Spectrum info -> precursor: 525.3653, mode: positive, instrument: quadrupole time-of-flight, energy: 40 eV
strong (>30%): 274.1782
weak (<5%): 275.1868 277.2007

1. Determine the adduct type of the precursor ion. [2M+Na]+
2. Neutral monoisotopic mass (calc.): 251.1885
3. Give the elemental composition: C15H25NO2
4. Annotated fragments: 274.1782 C15H25NNaO2+
